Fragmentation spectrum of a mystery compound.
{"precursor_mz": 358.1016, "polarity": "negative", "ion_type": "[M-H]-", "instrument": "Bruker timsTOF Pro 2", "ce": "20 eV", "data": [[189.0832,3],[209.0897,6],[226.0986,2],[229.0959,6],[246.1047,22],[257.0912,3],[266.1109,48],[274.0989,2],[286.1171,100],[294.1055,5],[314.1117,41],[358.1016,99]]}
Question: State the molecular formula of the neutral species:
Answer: C15H16F3N3O4
Question: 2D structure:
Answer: CNC(=O)C1CCC(C(=O)O)N(C(=O)c2ccc(C(F)(F)F)cn2)C1
